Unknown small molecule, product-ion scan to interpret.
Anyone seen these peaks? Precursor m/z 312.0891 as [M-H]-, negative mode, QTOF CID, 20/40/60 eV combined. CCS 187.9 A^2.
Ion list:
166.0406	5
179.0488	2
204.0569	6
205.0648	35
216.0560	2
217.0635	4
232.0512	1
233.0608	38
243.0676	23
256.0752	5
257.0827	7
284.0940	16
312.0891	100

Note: [M-H]- assumed; M = 312.0891 + 1.0073 = 313.0964 Da.
Candidates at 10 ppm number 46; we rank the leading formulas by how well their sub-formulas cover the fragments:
C18H11N5O +0.1 ppm, 100%
C10H12F5N5O +0.6 ppm, 100%
C10H15N7O3S +2.1 ppm, 100%
C17H15NO5 +4.3 ppm, 100%
C16H16N3O2P -5.2 ppm, 100%
Fragment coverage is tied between C18H11N5O and C17H15NO5; the assignment is C18H11N5O (+0.1 ppm, RDBE 16).
Fragments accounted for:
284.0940 C17H10N5-, loss of carbon monoxide (CO)
257.0827 C16H9N4-, loss of C2HNO
233.0608 C14H7N3O-, loss of C4H3N2
204.0569 C13H6N3-, loss of C5H4N2O
Rough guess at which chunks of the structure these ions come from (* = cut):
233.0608 *Oc1ccc(-c2nc3cc(C#N)ccc3[nH]2)cc1
The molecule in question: 2-[4-(pyrazin-2-yloxy)phenyl]-1H-1,3-benzodiazole-5-carbonitrile (C18H11N5O), SMILES N#Cc1ccc2[nH]c(-c3ccc(Oc4cnccn4)cc3)nc2c1.
